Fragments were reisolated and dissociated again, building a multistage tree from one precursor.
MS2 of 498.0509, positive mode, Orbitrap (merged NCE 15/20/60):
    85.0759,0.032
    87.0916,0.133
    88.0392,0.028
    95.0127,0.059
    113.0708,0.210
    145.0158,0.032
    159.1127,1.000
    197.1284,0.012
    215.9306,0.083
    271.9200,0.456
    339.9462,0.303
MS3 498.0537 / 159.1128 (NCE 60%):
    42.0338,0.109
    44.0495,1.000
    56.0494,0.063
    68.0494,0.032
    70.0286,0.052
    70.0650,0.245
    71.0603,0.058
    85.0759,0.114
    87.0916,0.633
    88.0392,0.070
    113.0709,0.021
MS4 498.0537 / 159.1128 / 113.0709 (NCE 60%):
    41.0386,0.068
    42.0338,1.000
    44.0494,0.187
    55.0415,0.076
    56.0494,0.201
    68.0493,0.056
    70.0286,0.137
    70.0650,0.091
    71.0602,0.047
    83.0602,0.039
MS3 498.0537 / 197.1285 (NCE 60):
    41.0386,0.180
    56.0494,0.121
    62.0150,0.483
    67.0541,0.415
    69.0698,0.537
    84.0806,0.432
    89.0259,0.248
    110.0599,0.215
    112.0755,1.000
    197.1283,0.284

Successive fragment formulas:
C19H21IN3O5+, minus C12H6INO3 gives C7H15N2O2+, minus C2H6O gives C5H9N2O+
Question: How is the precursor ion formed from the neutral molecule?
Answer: [M+H]+
Question: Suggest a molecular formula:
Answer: C19H20IN3O5
Question: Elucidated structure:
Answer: CCOC(=O)N1CCN(C(=O)c2cc(I)ccc2NC(=O)c2ccco2)CC1
